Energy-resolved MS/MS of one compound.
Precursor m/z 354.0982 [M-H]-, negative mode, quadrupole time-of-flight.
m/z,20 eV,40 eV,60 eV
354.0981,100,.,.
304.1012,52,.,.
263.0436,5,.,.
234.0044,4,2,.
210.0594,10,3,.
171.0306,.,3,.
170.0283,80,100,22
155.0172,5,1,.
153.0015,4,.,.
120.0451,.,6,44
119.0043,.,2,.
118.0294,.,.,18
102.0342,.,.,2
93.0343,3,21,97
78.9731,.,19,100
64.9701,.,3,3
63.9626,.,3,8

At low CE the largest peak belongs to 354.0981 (C17H18F2NO3S-); by high CE, 78.9731 (HNO2S-) is largest.
{"formula": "C17H19F2NO3S", "name": "N-{1-[2-(difluoromethoxy)phenyl]propyl}-1-phenylmethanesulfonamide", "smiles": "CCC(NS(=O)(=O)Cc1ccccc1)c1ccccc1OC(F)F"}
